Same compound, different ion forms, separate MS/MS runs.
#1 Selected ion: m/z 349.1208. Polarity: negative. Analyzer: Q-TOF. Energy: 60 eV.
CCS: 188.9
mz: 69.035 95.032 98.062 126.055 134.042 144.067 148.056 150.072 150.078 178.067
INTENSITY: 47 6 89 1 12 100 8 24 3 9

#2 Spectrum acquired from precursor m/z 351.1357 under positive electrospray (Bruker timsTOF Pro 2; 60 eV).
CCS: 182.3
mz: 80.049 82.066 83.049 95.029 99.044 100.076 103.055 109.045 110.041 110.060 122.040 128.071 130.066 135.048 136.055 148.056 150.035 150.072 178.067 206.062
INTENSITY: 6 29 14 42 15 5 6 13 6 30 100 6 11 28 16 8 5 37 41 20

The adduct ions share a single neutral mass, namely 350.1281 from 349.1208 as [M-H]-, 350.1284 from 351.1357 as [M+H]+.
FORMULA: C17H19FN2O5
FRAGMENTS: from the [M-H]- precursor, 150.072 C9H9FN-, 144.067 C6H10NO3-, 134.042 C8H5FN-, 98.062 C5H8NO-, 69.035 C4H5O-
SMILES: O=C(C1CCN(c2ccc(F)cc2)C1=O)N1CCC(O)(C(=O)O)CC1
NAME: 1-[1-(4-fluorophenyl)-2-oxopyrrolidine-3-carbonyl]-4-hydroxypiperidine-4-carboxylic acid
